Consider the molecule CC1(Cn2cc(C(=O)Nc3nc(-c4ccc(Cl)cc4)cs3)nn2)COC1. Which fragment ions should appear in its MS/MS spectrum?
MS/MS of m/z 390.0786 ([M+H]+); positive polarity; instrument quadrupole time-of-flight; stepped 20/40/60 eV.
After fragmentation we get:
94.066  16
114.092  29
134.019  31
167.980  14
168.987  11
179.083  9
183.999  11
211.010  45 C9H8ClN2S+
223.010  49
235.010  23
236.989  56 C10H6ClN2OS+
251.005  17
262.021  11
263.005  11
290.016  26
292.031  15
332.063  60
334.078  13
362.074  100
390.080  93 C17H17ClN5O2S+
CCS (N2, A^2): 199.4
